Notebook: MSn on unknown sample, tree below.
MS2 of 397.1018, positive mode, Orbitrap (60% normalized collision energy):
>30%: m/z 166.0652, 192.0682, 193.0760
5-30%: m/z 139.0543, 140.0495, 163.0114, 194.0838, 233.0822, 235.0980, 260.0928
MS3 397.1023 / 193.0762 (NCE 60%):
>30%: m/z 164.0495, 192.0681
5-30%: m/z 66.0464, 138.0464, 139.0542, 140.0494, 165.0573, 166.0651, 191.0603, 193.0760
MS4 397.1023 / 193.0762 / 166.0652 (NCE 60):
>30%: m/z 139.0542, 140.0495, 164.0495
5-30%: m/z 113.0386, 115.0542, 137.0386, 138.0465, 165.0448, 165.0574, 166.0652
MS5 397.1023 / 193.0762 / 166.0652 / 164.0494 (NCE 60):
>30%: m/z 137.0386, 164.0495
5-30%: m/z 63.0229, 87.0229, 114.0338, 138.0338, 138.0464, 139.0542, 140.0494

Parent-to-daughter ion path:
C19H12F3N6O+, minus C6H3F3N4O gives C13H9N2+, minus CHN gives C12H8N+, minus H2 gives C12H6N+
ADDUCT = [M+H]+
FORMULA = C19H11F3N6O
SMILES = FC(F)(F)c1cc(Oc2ccc(-n3ncc4ccccc43)cc2)n2ncnc2n1
